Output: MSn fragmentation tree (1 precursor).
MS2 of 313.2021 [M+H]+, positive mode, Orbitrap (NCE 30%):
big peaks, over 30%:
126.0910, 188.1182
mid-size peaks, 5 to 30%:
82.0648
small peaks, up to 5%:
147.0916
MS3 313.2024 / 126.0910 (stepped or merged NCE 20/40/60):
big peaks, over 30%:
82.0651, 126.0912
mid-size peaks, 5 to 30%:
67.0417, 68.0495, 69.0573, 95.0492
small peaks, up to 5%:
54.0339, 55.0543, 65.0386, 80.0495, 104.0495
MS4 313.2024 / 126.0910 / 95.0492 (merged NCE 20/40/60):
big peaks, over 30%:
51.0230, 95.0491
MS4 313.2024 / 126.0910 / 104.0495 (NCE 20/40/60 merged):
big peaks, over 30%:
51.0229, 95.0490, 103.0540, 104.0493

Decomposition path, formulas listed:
C18H25N4O+, minus C11H13N3 gives C7H12NO+, minus CH5N gives C6H7O+
C18H25N4O+, minus C11H13N3 gives C7H12NO+, minus H6O gives C7H6N+
- Write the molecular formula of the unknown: C18H24N4O
- Proposed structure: Cc1cc(C)n(-c2ccccc2NC(=O)CCC2CCNC2)n1
